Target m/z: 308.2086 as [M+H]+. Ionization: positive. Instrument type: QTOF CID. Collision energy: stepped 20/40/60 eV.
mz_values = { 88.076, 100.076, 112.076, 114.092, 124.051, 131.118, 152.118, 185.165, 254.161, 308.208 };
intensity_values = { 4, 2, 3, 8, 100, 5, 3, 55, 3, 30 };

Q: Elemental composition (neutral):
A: C15H25N5O2
Q: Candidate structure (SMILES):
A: CN1CCOC(CN(CC2CC2)C(=O)c2cnn(C)c2N)C1
